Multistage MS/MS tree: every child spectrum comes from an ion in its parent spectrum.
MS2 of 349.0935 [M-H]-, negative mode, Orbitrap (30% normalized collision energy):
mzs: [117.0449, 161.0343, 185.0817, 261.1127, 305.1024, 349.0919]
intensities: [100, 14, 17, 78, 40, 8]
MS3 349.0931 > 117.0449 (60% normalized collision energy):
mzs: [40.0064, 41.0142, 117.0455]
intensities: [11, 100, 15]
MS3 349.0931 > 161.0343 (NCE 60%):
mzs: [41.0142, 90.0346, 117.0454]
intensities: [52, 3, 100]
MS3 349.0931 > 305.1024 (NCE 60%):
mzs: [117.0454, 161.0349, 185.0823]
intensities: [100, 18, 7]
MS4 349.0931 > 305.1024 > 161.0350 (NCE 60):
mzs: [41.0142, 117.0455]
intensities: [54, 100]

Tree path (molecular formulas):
C18H13N4O4- -(CO2)-> C17H13N4O2-
Chemical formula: C18H14N4O4. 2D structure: O=C(O)c1ccc(Nc2nccc(Nc3cccc(C(=O)O)c3)n2)cc1.
